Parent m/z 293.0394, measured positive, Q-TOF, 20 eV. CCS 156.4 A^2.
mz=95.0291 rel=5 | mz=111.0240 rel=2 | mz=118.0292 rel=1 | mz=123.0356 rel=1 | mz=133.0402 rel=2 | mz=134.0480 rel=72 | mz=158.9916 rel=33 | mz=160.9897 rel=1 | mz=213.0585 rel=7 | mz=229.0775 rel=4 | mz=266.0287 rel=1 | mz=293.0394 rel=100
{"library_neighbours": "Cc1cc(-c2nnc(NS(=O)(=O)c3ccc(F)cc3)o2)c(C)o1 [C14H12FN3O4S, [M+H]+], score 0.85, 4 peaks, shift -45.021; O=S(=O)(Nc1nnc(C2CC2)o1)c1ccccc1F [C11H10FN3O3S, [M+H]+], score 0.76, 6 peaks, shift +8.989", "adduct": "[M+H]+", "candidate_formulas": "C13H9FN2O3S (+1.1 ppm), C9H12ClF3O5 (-1.4 ppm), C11H11F3N2S2 (+1.9 ppm), C7H14ClFN2O5S (+8.6 ppm); 69 CHNOPSFCl formulas within 10 ppm", "formula": "C13H9FN2O3S", "precursor_ion": "C13H10FN2O3S+", "groups": "sulfonamide; benzene ring; aryl fluoride", "smiles": "O=S(=O)(Nc1noc2ccccc12)c1ccccc1F"}
